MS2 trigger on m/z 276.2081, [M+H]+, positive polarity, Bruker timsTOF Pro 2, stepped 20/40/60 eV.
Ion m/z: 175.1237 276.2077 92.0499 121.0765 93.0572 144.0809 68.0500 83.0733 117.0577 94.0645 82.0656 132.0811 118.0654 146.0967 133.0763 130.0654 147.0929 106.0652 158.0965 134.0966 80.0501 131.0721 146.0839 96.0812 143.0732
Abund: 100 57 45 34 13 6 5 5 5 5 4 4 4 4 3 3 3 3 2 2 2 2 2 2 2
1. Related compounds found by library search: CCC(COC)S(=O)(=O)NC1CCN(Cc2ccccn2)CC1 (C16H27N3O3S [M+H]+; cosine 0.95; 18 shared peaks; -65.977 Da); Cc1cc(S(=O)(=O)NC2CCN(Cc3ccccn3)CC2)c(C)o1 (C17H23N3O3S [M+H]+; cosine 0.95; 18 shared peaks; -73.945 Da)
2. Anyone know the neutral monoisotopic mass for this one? 275.1998
3. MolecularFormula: C16H25N3O
4. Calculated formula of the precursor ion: C16H26N3O+
5. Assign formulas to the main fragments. 175.1237 C11H15N2+; 121.0765 C7H9N2+; 92.0499 C6H6N+
6. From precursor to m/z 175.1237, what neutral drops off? C5H11NO
7. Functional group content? secondary amine, tertiary amine, pyridine, piperidine
8. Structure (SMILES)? c1ccc(CN2CCC(NCC3CCCO3)CC2)nc1
